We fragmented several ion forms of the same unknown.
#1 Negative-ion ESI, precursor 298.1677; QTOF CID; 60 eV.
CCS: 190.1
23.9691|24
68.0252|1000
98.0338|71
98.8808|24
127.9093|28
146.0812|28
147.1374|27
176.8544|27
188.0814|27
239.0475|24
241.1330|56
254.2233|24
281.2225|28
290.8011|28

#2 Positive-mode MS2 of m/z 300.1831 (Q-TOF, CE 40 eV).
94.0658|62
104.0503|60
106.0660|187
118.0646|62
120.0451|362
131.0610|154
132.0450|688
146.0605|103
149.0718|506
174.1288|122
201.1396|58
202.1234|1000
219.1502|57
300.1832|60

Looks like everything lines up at 299.1750 from 298.1677 as [M-H]-, 299.1758 from 300.1831 as [M+H]+ neutral.
{"formula": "C16H21N5O", "fragments": "from the [M-H]- precursor, 68.0252 C2H2N3-", "smiles": "O=C(NCc1c[nH]nn1)c1ccc(N2CCCCCC2)cc1", "name": "4-(azepan-1-yl)-N-[(1H-1,2,3-triazol-4-yl)methyl]benzamide"}
